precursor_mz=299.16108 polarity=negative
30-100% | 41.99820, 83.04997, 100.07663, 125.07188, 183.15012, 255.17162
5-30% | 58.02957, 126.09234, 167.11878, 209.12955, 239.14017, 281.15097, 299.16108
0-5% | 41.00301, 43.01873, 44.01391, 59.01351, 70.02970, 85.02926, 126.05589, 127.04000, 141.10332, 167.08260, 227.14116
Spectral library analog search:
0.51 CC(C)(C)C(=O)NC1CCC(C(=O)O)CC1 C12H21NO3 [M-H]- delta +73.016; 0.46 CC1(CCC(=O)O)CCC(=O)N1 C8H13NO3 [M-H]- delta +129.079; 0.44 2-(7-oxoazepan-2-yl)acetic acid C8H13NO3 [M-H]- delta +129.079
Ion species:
[M-H]-
Predicted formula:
C14H24N2O5
Are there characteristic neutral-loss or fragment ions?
41.99820 = cyanate
What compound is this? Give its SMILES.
O=C(OCC)N1CCC(NC(=O)CC(C)CC(=O)O)CC1
MS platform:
Orbitrap ID-X
Collision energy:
NCE 45
